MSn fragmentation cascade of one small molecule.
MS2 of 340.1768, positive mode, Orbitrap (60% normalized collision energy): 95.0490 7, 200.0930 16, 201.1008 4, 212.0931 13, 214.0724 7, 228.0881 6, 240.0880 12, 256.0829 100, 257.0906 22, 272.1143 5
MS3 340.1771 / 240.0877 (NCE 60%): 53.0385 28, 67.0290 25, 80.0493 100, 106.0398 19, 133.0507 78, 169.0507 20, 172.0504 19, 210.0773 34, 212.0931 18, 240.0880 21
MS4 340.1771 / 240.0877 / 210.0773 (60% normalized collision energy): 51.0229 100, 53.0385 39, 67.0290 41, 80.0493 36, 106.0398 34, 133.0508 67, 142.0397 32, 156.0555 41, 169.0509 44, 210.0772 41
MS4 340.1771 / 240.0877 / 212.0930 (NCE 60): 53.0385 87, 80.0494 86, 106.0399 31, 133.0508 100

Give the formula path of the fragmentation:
C18H22N5O2+, minus C6H12O gives C12H10N5O+, minus CH2O gives C11H8N5+
C18H22N5O2+, minus C6H12O gives C12H10N5O+, minus CO gives C11H10N5+
Fragmented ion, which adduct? [M+H]+. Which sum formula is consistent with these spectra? C18H21N5O2. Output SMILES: COc1ccc(Nc2ncnc3c2ncn3C)cc1OC1CCCC1.
